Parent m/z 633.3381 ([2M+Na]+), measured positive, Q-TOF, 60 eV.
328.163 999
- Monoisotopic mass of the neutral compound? 305.1739
- Predicted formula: C16H23N3O3
- Precursor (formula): C32H46N6NaO6+
- Major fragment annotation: 328.163 C16H23N3NaO3+
